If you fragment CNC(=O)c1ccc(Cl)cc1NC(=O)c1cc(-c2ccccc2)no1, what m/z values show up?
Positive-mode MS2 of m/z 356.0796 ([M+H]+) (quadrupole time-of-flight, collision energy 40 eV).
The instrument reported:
```
MZ = 144.045 | RelativeIntensity = 100
MZ = 132.045 | RelativeIntensity = 48
MZ = 182.001 | RelativeIntensity = 28
MZ = 269.048 | RelativeIntensity = 16
MZ = 179.985 | RelativeIntensity = 14
MZ = 116.050 | RelativeIntensity = 9
MZ = 77.040 | RelativeIntensity = 9
MZ = 262.074 | RelativeIntensity = 5
```
Collision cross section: 269.0
